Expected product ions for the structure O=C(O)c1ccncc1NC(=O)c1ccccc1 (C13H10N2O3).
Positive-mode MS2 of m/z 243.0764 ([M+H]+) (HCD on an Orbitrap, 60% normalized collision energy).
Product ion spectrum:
strong (>30%): 105.0331 95.0488
medium (5-30%): 121.0392 105.0443 96.0440 78.0334 77.0382 53.0383
